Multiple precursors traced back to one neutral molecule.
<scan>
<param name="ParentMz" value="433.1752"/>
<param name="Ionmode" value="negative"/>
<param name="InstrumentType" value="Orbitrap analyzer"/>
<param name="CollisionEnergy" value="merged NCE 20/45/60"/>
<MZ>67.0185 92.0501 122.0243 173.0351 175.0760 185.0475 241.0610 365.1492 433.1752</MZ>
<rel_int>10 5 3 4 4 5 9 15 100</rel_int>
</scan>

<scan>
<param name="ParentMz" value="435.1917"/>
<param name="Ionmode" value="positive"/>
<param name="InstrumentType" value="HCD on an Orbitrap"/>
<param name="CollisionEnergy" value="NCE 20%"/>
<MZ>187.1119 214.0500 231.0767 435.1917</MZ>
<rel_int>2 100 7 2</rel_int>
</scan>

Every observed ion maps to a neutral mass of 434.1825 from 433.1752 as [M-H]-; 434.1844 from 435.1917 as [M+H]+.
formula	C25H26N2O5
fragments	from the [M-H]- precursor, 365.1492 C21H21N2O4-; 241.0610 C13H9N2O3-; 185.0475 C11H7NO2-; 92.0501 C6H6N-; 67.0185 C4H3O-
smiles	COc1ccc(C2(CNC(=O)c3ccc(NC(=O)c4ccco4)cc3)CCOCC2)cc1
